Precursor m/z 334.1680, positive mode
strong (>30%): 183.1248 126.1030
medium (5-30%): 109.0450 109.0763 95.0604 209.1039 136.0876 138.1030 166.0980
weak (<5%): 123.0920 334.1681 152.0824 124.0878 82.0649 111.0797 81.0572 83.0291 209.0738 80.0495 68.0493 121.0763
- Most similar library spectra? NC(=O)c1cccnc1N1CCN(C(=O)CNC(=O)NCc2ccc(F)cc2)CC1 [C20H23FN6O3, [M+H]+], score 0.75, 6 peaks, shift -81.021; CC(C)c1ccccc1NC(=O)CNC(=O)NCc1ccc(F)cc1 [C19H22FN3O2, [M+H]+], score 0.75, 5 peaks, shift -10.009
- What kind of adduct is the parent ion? [M+H]+
- Formula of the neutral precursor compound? C16H20FN5O2
- Assign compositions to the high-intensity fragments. 209.1039 C9H13N4O2+, 126.1030 C6H12N3+, 109.0763 C6H9N2+, 109.0450 C7H6F+, 95.0604 C5H7N2+
- Fingerprint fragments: 109.0450 = fluorobenzyl
- Give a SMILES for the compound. Cn1nc(C)c(NC(=O)CNC(=O)NCc2ccc(F)cc2)c1C
- Instrument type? Bruker timsTOF Pro 2
- CE: 20/40/60 eV combined
- CCS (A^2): 179.1
